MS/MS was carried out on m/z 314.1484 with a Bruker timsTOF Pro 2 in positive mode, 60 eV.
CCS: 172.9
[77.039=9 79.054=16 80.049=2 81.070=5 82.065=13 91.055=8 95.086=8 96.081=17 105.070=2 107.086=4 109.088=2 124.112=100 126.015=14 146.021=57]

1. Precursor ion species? [M+H]+
2. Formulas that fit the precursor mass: C10H16FN9O2 (+0.1 ppm), C15H18F3N3O (+3.0 ppm), C14H29Cl2NS (+4.3 ppm), C10H25ClN5O2P (-7.4 ppm), C12H22F3N3OS (-7.8 ppm); 34 CHNOPSFCl formulas within 10 ppm
3. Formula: C15H18F3N3O
4. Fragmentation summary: 146.021 C6H3F3N+; 126.015 C6H2F2N+; 124.112 C8H14N+; 96.081 C6H10N+; 95.086 C7H11+; 82.065 C5H8N+; 79.054 C6H7+; 77.039 C6H5+
5. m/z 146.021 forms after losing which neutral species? C9H16N2O
6. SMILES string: NC1CC12CCC(NC(=O)c1cc(C(F)(F)F)ccn1)CC2
7. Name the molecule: N-{1-aminospiro[2.5]octan-6-yl}-4-(trifluoromethyl)pyridine-2-carboxamide
